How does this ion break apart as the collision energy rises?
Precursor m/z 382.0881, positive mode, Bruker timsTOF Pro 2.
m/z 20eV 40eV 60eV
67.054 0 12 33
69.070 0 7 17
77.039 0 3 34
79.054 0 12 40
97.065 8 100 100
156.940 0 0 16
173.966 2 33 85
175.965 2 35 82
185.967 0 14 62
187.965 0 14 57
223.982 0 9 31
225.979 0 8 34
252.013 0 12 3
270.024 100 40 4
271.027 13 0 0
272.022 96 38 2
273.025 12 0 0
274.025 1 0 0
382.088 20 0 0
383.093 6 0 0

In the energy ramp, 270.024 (C10H13BrN3O+) starts as the base peak and 97.065 (C6H9O+) ends as it.
{"adduct": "[M+H]+", "formula": "C15H20BrN5O2", "smiles": "n1cc(Br)cnc1NC(c1nc(C(C)C)no1)C1CCOCC1"}
